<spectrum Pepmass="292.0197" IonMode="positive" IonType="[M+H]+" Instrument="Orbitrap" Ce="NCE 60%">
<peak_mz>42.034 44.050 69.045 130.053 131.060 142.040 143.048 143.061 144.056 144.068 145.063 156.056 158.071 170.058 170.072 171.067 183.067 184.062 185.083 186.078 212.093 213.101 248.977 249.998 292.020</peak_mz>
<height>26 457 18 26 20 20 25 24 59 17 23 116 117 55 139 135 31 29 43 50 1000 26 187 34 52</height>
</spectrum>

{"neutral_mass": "291.0120", "precursor_ion": "C11H11BrN5+", "neutral_losses": "BrH (hydrogen bromide) to 212.093", "formula": "C11H10BrN5", "rdbe": "9", "groups": "aniline nitrogen; guanidine; benzene ring; aryl bromide", "smiles": "Brc1c(NC2=NCCN2)ccc2nccnc12", "name": "brimonidine"}
